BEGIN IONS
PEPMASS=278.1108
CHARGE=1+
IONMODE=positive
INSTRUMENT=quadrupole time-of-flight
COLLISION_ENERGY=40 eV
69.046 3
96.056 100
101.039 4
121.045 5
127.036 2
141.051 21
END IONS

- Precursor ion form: [M+H]+
- Can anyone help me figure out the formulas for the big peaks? 141.051 C8H7F2+, 121.045 C8H6F+, 96.056 C4H6N3+
- What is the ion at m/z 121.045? C8H6F+
- MolecularFormula: C14H13F2N3O
- Does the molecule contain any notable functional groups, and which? amide; benzene ring; aryl fluoride
- Give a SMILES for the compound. CC(CC(=O)Nc1cnccn1)c1ccc(F)cc1F
- What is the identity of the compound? 3-(2,4-difluorophenyl)-N-(pyrazin-2-yl)butanamide
